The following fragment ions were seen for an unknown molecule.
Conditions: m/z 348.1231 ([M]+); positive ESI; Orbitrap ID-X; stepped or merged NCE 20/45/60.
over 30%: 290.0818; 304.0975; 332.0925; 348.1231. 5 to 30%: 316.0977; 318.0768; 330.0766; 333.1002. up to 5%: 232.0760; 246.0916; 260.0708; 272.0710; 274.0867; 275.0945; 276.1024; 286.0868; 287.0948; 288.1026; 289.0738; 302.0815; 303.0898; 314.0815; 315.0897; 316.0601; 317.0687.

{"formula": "C21H18NO4+", "smiles": "COc1ccc2c(c[n+](C)c3c4cc5c(cc4ccc23)OCO5)c1OC", "name": "chelerythrine", "reported_from": "Sanguinaria canadensis, Eschscholzia californica, among others"}
